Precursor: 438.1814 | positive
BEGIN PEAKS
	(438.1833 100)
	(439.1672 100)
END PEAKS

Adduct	[M+H]+
Candidate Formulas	C27H23N3O3 (+0.4 ppm), C19H33ClNO6P (+1.7 ppm), C17H30ClFN5O3P (-4.0 ppm); 89 CHNOPSFCl formulas within 5 ppm
Formula	C27H23N3O3
Precursor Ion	C27H24N3O3+
Instrument	Orbitrap ID-X
Collision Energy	NCE 20%
